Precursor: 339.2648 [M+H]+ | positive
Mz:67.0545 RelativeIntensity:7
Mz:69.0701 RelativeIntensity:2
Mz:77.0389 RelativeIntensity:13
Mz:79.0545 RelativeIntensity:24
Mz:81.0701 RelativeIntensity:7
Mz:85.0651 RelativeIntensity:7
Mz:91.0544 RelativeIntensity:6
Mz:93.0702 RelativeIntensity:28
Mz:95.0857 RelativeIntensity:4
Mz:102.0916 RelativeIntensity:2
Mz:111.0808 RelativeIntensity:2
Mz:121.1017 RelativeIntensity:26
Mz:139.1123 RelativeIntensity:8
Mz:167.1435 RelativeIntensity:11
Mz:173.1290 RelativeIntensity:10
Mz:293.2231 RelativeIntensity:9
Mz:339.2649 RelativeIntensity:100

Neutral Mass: 338.2569
Formula: C19H34N2O3
Fragments: 293.2231 C17H29N2O2+; 173.1290 C8H17N2O2+; 167.1435 C11H19O+; 139.1123 C9H15O+; 121.1017 C9H13+; 93.0702 C7H9+; 79.0545 C6H7+; 77.0389 C6H5+
Smiles: C1(N(C)CC(=O)NCC2CCOC2)CC(OCC)C12CCCCC2
Instrument: Bruker timsTOF Pro 2
Collision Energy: 20/40/60 eV combined
Ccs: 187.2
